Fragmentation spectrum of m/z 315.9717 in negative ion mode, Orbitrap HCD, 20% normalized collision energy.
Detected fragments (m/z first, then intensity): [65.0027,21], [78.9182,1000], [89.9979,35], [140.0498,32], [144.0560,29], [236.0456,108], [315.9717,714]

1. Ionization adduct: [M-H]-
2. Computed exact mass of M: 316.9800
3. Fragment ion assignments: 236.0456 C13H6N3O2-, 89.9979 C5NO-, 78.9182 Br-
4. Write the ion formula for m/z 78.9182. Br-
5. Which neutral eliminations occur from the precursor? BrH (hydrogen bromide) to 236.0456
6. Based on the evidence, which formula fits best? C13H8BrN3O2
7. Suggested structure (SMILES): c1cc(C=NNC(=O)c2ccc(Br)o2)ccc1C#N
